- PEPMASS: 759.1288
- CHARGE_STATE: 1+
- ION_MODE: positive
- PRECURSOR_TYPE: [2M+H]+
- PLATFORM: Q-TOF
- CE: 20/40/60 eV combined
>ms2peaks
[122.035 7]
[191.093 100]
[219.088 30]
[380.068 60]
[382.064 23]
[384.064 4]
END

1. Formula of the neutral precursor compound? C16H15Cl2N5O2
2. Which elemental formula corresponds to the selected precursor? C32H31Cl4N10O4+
3. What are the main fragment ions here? 219.088 C10H11N4O2+, 191.093 C9H11N4O+, 122.035 C5H4N3O+
4. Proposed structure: Nc1nccnc1C(=O)N1CCCC1C(=O)Nc1cc(Cl)cc(Cl)c1
